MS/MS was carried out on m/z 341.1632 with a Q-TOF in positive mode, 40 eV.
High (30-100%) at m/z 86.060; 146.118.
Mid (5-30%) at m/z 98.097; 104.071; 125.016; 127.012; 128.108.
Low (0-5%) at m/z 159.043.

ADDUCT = [M+H]+
NEUTRAL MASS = 340.1554
FORMULA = C17H25ClN2O3
FRAGMENTS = 146.118 C7H16NO2+, 128.108 C7H14NO+, 86.060 C4H8NO+
NAME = N-[1-(3-chlorophenyl)propyl]-3-(2-hydroxypropyl)morpholine-4-carboxamide
SMILES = CCC(NC(=O)N1CCOCC1CC(C)O)c1cccc(Cl)c1
